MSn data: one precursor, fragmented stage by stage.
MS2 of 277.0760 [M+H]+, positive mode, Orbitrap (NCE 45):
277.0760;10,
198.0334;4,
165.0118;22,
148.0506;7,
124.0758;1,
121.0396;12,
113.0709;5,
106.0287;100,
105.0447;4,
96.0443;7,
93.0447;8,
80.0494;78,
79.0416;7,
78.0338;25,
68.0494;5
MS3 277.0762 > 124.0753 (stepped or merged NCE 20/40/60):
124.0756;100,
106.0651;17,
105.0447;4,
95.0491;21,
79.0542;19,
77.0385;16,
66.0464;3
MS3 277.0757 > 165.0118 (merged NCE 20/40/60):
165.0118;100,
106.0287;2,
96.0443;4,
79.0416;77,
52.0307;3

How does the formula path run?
C12H13N4O2S+ -(C5H8N2O)-> C7H5N2OS+
{"formula": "C12H12N4O2S", "smiles": "O=C(Nc1nnc(C2CCOC2)s1)c1cccnc1"}
